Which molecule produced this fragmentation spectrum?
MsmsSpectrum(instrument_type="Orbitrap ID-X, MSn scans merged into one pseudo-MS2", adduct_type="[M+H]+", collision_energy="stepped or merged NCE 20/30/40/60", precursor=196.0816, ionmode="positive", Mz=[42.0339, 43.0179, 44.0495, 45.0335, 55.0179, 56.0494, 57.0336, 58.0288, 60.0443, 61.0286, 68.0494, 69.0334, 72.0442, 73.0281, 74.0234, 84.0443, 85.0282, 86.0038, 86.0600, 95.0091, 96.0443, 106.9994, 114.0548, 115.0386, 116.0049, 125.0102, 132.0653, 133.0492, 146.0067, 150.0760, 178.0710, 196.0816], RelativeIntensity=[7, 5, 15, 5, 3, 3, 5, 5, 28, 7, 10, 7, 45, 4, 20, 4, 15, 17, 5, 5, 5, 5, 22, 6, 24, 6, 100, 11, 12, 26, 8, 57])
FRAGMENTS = 150.0760 C5H12NO4+; 132.0653 C5H10NO3+; 114.0548 C5H8NO2+; 72.0442 C3H6NO+; 60.0443 C2H6NO+
FORMULA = C6H13NO6
SMILES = NC(C(=O)O)C(O)C(O)C(O)CO
NAME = D-Glucosaminic acid
